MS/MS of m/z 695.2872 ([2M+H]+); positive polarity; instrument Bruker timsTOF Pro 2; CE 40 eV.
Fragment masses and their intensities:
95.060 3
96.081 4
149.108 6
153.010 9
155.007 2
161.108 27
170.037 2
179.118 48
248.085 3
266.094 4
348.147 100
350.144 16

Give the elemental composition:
C18H22ClN3O2
Propose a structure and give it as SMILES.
Cc1ccc(C(=O)NC(c2cnn(C)c2)C2(CO)CCC2)c(Cl)c1
